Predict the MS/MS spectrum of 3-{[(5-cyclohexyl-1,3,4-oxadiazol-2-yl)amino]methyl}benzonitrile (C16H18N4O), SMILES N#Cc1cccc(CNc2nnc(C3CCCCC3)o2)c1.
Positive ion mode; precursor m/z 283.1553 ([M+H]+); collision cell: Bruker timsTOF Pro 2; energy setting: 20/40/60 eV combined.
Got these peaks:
above 30% of base peak: 116.0501 [C8H6N+]	283.1561 [C16H19N4O+]
5-30%: 89.0393 [C7H5+]
below 5%: 125.1081 [C7H13N2+]
Ion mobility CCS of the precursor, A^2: 175.6
